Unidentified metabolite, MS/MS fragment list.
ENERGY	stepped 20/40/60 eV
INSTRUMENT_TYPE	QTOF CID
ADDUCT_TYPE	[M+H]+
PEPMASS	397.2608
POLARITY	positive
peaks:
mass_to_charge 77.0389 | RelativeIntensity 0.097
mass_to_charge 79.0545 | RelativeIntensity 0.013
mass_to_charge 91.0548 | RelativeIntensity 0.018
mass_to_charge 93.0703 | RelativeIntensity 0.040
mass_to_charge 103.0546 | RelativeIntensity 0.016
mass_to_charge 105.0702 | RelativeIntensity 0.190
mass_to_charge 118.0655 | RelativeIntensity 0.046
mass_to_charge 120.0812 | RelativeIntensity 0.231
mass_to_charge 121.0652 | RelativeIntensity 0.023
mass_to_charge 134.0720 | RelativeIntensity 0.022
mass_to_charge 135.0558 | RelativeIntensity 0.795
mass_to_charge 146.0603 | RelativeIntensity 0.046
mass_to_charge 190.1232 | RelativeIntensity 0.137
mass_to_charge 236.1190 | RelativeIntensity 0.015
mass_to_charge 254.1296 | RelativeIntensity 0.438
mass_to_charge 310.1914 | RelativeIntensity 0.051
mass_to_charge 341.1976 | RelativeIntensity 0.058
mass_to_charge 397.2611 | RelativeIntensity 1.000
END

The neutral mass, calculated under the [M+H]+ assumption, is 397.2608 - 1.0073 = 396.2535 Da.
There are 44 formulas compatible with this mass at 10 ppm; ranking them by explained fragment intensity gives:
C23H32N4O2 +2.5 ppm, 98%
C16H29FN10O +6.4 ppm, 80%
C20H33FN4O3 -0.4 ppm, 75%
Preferred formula C23H32N4O2 -- +2.5 ppm, RDBE 10, strongest fragment support.
Consistent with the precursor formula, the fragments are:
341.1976 C19H25N4O2+, loss of butene (C4H8)
310.1914 C19H24N3O+, loss of C4H9NO
254.1296 C15H16N3O+, loss of C8H17NO
190.1232 C12H16NO+, loss of C11H17N3O
135.0558 C7H7N2O+, loss of C16H26N2O
120.0812 C8H10N+, loss of C15H23N3O2
118.0655 C8H8N+, loss of C15H25N3O2
105.0702 C8H9+, loss of C15H24N4O2
77.0389 C6H5+, loss of C17H28N4O2; phenyl
Fragment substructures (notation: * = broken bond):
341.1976 *n1nc(C(=O)NCc2ccccc2CN2CCC(O)C2)cc1C1CC1
310.1914 *Cc1ccccc1CNC(=O)c1cc(C2CC2)n(C(C)(C)C)n1
190.1232 *Cc1ccccc1CN1CCC(O)C1
135.0558 *C(=O)c1cc(C2CC2)n(*)n1
Our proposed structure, CC(C)(C)n1nc(C(=O)NCc2ccccc2CN2CCC(O)C2)cc1C1CC1, matches the formula C23H32N4O2.
